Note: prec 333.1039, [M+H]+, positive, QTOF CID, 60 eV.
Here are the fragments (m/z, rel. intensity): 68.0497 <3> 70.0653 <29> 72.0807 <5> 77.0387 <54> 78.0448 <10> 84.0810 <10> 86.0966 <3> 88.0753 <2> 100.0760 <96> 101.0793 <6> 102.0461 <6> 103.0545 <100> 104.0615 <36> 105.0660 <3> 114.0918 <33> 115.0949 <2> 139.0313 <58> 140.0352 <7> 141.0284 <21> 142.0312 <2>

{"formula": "C14H21ClN2O3S", "name": "4-chloro-2,5-dimethyl-N-[2-(morpholin-4-yl)ethyl]benzene-1-sulfonamide", "smiles": "Cc1cc(S(=O)(=O)NCCN2CCOCC2)c(C)cc1Cl"}
